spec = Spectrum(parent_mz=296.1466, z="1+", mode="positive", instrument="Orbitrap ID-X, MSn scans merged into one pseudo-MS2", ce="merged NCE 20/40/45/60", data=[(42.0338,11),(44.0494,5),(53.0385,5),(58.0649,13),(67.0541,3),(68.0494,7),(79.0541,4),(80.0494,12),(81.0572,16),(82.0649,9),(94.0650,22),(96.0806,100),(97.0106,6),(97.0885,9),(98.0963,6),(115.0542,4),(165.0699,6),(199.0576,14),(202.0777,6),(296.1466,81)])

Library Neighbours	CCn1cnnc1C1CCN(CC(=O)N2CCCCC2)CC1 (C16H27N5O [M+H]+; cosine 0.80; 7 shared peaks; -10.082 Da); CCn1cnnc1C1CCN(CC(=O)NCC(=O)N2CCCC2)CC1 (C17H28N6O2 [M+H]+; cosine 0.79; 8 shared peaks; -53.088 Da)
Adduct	[M+H]+
Formula	C19H21NS
Class	Cycloheptathiophenes
Groups	tertiary amine, benzene ring, thiophene
Name	Pizotifen
Smiles	CN1CCC(=C2c3ccccc3CCc3sccc32)CC1
